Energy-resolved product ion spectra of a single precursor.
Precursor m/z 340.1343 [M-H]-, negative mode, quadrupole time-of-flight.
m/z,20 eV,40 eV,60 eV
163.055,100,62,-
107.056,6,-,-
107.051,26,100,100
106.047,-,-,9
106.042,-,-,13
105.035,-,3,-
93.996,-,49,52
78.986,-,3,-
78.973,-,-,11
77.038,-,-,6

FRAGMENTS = 107.051 C7H7O-; 106.042 C5H4N3-; 93.996 CH4NO2S-; 78.973 HNO2S-
FORMULA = C15H23N3O4S
SMILES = Cc1ccc(OCCNC(=O)N2CCN(S(C)(=O)=O)CC2)cc1
